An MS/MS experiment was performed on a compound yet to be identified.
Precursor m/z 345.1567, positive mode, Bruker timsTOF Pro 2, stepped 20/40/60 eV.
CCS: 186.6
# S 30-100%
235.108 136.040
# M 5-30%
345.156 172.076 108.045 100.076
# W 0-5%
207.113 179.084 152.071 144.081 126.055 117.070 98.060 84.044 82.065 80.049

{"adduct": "[M+H]+", "formula": "C17H20N4O4", "smiles": "C1(C)OCCN(C(=O)c2cc(C3CC3)no2)C1c1nc(C2CC2)no1"}
